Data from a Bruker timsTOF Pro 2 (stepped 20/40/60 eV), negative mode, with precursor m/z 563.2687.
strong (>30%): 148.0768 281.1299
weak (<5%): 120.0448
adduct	[2M-H]-
neutral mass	282.1368
formula	C17H18N2O2
fragments	281.1299 C17H17N2O2-; 148.0768 C9H10NO-
smiles	CC(C(=O)N1CCCc2cccc(O)c21)c1cccnc1
name	1-(8-hydroxy-1,2,3,4-tetrahydroquinolin-1-yl)-2-(pyridin-3-yl)propan-1-one
